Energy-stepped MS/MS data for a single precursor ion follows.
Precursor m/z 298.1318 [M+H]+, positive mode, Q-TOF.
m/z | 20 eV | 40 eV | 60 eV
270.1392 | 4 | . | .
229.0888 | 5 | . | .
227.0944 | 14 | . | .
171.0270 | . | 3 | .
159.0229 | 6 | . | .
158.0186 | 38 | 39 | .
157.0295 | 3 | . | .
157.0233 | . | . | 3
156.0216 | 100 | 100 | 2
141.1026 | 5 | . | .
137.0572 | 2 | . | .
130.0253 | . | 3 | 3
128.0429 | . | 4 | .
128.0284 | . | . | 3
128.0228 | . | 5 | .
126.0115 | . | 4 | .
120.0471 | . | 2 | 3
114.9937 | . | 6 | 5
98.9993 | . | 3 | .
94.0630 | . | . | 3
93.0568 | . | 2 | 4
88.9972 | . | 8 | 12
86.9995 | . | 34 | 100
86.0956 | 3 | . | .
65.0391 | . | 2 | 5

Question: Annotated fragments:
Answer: 227.0944 C11H16ClN2O+, 156.0216 C7H7ClNO+
Question: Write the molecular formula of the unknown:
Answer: C14H20ClN3O2
Question: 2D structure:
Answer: CCC1C(=O)NCCCN1Cc1cnc(OC)c(Cl)c1
